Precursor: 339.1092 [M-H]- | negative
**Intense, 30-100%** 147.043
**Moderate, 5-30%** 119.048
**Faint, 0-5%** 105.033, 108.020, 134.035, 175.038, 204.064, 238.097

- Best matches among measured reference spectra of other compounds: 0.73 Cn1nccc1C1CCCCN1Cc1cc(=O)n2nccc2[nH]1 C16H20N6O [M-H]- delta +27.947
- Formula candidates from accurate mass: C13H20F3N2O3P (+0.3 ppm), C17H16N4O4 (-2.0 ppm), C14H22F2O5S (+2.6 ppm), C11H21ClF4N2O3 (-3.5 ppm); 38 CHNOPSFCl formulas within 5 ppm
- State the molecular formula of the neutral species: C17H16N4O4
- Which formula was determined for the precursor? C17H15N4O4-
- For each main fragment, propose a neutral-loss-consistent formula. 238.097 C14H12N3O-; 147.043 C7H5N3O-; 119.048 C6H5N3-
- Does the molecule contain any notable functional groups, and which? carboxylic acid, amide, benzene ring, pyridine
- Structural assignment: O=C(O)CNC(=O)c1c(=O)cc(CCc2ccccc2)n2[nH]cnc12
- Name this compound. Enarodustat
- Which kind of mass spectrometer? Orbitrap ID-X
- Which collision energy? 60% (normalized)
